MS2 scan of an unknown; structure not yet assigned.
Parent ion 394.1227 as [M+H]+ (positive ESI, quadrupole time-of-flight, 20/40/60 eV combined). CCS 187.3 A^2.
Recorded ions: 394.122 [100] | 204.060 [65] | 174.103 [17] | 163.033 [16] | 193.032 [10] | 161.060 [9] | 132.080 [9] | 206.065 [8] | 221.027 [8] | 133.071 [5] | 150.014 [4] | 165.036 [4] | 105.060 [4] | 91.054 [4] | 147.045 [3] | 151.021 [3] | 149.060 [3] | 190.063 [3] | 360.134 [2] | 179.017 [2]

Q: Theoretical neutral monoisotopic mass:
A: 393.1147
Q: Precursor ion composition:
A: C21H20N3O3S+
Q: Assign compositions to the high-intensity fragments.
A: 221.027 C11H9O3S+, 204.060 C10H10N3S+, 193.032 C10H9O2S+, 174.103 C10H12N3+, 165.036 C9H9OS+, 161.060 C10H9O2+, 147.045 C9H7O2+, 91.054 C7H7+
Q: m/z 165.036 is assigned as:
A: C9H9OS+
Q: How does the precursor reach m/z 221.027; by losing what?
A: C10H11N3
Q: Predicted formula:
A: C21H19N3O3S
Q: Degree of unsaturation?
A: 14
Q: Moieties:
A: methoxy, thioether, benzene ring
Q: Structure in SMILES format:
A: COc1ccc2c(CSc3nnc(C)n3-c3ccc(C)cc3)cc(=O)oc2c1
